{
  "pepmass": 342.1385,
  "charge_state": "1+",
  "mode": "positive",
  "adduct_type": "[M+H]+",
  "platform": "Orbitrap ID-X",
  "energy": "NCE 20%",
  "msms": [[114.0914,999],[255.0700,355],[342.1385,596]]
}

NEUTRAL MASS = 341.1310
FORMULA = C17H19N5OS
FRAGMENTS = 255.0700 C13H11N4S+, 114.0914 C6H12NO+
GROUPS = tertiary amine, thioether, benzene ring, morpholine, pyrimidine
SMILES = C1COCCN1CCSc1cc(-c2ccccc2)nc2ncnn12
NAME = 4-)2-)(5-Phenyl-)1,2,4(triazolo)1,5-a(pyrimidin-7-yl)sulfanyl(ethyl(morpholine
